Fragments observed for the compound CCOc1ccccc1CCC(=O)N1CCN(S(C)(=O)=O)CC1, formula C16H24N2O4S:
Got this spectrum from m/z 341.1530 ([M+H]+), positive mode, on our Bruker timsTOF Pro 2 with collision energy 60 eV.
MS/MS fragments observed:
Large (>30%)	91.055 [C7H7+] 107.049 [C7H7O+]
Medium (5-30%)	77.039 [C6H5+] 79.054 [C6H7+] 85.076 [C4H9N2+] 87.092 [C4H11N2+] 93.070 [C7H9+] 103.055 [C8H7+] 121.065 [C8H9O+] 135.080 [C9H11O+] 149.060 [C9H9O2+]
Small (<5%)	105.070 [C8H9+] 107.086 [C8H11+] 115.054 [C9H7+] 117.070 [C9H9+] 165.070
Collision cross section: 176.3
